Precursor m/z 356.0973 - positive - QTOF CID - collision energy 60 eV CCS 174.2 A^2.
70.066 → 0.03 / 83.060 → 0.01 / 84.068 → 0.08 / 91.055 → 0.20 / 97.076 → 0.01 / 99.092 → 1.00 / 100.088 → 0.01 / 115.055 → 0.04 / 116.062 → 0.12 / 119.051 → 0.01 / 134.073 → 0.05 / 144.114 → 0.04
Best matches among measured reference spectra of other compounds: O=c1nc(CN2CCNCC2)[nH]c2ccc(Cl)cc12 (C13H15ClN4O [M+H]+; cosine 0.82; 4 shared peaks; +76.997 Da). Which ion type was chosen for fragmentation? [M+H]+. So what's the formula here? C15H22BrN3O2. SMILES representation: c1cc(Br)ccc1C(C)(CO)N1CCN(CC(N)=O)CC1. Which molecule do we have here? 2-{4-[2-(4-bromophenyl)-1-hydroxypropan-2-yl]piperazin-1-yl}acetamide.
